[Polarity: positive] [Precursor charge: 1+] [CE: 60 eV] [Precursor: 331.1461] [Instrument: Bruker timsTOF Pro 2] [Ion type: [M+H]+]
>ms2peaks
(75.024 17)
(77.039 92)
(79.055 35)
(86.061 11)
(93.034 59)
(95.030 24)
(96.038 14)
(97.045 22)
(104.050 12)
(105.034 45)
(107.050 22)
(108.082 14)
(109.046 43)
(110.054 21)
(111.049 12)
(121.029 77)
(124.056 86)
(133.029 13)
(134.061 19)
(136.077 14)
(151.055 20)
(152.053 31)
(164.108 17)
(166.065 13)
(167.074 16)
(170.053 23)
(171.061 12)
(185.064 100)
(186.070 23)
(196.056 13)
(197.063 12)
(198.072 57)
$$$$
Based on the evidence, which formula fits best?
C18H19FN2O3
SMILES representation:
CCN(C)C(=O)c1cccc(OCC(=O)Nc2cccc(F)c2)c1
